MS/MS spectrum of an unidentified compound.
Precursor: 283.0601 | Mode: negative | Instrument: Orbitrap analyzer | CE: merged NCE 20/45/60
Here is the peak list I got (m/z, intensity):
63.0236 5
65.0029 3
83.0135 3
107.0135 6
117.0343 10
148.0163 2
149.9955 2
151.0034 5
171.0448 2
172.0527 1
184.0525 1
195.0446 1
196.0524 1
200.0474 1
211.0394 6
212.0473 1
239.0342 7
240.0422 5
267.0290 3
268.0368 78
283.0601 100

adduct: [M-H]-
fragments: 268.0368 C15H8O5-; 240.0422 C14H8O4-; 239.0342 C14H7O4-; 151.0034 C7H3O4-; 117.0343 C8H5O-; 63.0236 C5H3-
neutral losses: CH3 (a methyl radical) to 268.0368
formula: C16H12O5
groups: phenol; methoxy; benzene ring
smiles: COc1cc(O)c2c(=O)cc(-c3ccc(O)cc3)oc2c1
name: Genkwanin
reported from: Salvia rosmarinus, Daphne genkwa, Salvia yosgadensis, Salvia stenophylla, among others
